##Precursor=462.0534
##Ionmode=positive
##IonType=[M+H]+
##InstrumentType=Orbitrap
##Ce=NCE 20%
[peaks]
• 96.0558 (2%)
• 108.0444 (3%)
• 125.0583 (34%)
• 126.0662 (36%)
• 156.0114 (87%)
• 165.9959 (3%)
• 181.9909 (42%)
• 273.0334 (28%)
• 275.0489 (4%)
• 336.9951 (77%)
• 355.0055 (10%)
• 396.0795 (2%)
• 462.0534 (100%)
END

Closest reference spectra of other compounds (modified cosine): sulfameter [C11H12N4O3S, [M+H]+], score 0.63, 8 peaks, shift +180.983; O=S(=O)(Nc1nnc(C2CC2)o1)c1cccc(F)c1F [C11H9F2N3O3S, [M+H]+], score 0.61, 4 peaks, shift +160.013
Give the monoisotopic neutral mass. 461.0464
Give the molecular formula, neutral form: C18H15N5O6S2
Q: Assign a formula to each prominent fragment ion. 336.9951 C13H9N2O5S2+, 275.0489 C13H11N2O3S+, 273.0334 C13H9N2O3S+, 181.9909 C7H4NO3S+, 165.9959 C7H4NO2S+, 156.0114 C6H6NO2S+, 126.0662 C5H8N3O+, 125.0583 C5H7N3O+
Which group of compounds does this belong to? Benzene and substituted derivatives / Benzenesulfonamides
Which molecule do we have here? Necrosulfonamide
SMILES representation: COc1nccnc1NS(=O)(=O)c1ccc(NC(=O)C=Cc2ccc([N+](=O)[O-])s2)cc1
